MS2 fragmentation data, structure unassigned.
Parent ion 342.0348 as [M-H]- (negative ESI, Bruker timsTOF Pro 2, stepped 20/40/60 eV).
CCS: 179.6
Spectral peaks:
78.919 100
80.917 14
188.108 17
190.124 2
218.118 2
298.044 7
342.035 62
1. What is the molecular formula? C14H18BrNO4
2. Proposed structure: OC(=O)C(CC(C)C)NC(=O)c1ccc(OC)c(Br)c1
